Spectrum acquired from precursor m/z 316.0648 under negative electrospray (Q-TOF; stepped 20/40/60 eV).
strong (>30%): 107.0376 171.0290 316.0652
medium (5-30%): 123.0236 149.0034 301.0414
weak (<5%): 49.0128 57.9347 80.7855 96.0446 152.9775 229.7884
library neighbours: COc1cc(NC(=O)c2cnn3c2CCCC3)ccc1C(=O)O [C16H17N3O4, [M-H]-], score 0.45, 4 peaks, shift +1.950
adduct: [M-H]-
formula: C16H15NO4S
fragments: 301.0414 C15H11NO4S-; 107.0376 C6H5NO-
rdbe: 10
smiles: COc1cc(NC(=O)C2CC2c2ccsc2)ccc1C(=O)O
